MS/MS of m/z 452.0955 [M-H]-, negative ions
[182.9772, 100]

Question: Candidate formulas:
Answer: C22H20ClN5O2S (+0.3 ppm), C16H27ClF3NO4S2 (+1.2 ppm), C22H14F3N5O3 (-4.6 ppm); 149 CHNOPSFCl formulas within 5 ppm
Question: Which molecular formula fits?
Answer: C22H20ClN5O2S
Question: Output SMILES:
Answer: O=C(Cn1nc(C(=O)N2CCCCC2)c2ccccc21)Nc1nc2ccc(Cl)cc2s1
Question: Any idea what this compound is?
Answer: N~1~-(6-CHLORO-1,3-BENZOTHIAZOL-2-YL)-2-[3-(PIPERIDINOCARBONYL)-1H-INDAZOL-1-YL]ACETAMIDE
Question: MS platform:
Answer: Orbitrap ID-X
Question: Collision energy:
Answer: NCE 45%
